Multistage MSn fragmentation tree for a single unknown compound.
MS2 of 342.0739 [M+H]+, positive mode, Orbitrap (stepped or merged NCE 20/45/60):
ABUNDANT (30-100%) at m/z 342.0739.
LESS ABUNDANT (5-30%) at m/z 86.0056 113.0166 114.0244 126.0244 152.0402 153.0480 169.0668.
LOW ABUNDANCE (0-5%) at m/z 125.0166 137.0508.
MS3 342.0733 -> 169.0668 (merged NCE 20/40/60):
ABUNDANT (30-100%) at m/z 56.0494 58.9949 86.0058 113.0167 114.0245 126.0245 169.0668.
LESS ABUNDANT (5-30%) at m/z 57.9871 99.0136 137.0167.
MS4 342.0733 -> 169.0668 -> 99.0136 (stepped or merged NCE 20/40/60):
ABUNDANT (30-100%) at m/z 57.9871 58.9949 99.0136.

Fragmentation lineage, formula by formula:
C14H17FN3O2S2+ -(C7H6FO2S)-> C7H11N3S+ -(C3H6N2)-> C4H5NS+
Give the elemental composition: C14H16FN3O2S2. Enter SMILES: Cc1cc(S(=O)(=O)NC2CCN(c3nccs3)C2)ccc1F.
